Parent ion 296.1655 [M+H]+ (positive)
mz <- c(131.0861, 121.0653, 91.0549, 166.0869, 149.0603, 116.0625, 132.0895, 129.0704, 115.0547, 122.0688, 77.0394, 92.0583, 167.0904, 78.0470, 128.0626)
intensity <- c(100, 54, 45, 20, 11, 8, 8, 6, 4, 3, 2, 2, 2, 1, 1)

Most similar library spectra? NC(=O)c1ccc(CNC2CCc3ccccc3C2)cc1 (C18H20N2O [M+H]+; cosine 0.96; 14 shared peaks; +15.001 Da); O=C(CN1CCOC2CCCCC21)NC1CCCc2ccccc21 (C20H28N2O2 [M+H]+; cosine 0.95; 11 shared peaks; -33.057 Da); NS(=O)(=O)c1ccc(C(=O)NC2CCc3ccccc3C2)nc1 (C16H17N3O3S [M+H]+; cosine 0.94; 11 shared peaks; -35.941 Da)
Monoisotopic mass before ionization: 295.1572
Give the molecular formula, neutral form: C19H21NO2
Annotated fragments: 166.0869 C9H12NO2+, 149.0603 C9H9O2+, 131.0861 C10H11+, 129.0704 C10H9+, 121.0653 C8H9O+, 116.0625 C9H8+, 115.0547 C9H7+, 91.0549 C7H7+
Elucidated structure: COc1cccc(CC(=O)NC2CCCc3ccccc32)c1
MS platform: Bruker timsTOF Pro 2
Energy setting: 20/40/60 eV combined
